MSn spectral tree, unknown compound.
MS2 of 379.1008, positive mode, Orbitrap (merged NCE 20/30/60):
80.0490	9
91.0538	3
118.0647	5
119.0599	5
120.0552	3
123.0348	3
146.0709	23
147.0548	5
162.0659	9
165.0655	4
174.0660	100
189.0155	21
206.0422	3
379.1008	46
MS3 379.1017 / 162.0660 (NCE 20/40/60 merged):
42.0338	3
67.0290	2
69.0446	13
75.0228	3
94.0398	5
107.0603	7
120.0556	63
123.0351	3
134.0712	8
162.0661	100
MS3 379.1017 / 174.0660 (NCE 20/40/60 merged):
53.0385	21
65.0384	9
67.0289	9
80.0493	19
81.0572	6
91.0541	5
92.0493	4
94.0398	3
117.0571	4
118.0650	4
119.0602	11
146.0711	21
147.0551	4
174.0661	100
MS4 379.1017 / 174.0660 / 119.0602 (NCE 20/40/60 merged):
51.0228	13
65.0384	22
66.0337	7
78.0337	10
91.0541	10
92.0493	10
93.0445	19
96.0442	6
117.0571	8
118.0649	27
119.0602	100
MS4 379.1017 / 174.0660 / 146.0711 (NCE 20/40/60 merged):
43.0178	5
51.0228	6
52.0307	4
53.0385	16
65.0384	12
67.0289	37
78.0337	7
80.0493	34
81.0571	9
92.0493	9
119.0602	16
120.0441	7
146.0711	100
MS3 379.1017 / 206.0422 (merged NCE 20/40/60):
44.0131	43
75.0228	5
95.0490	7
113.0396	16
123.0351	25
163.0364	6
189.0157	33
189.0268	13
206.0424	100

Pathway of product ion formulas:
C17H14F3N4O3+, minus C9H6F3NO2 gives C8H8N3O+
C17H14F3N4O3+, minus C8H6F3NO2 gives C9H8N3O+, minus C2HNO gives C7H7N2+
C17H14F3N4O3+, minus C8H6F3NO2 gives C9H8N3O+, minus CO gives C8H8N3+
C17H14F3N4O3+, minus C9H7N3O gives C8H7F3NO2+
{"adduct": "[M+H]+", "formula": "C17H13F3N4O3", "smiles": "O=C(c1cccc(OC(F)(F)F)c1)N1CCc2nc3cc[nH]n3c(=O)c2C1"}
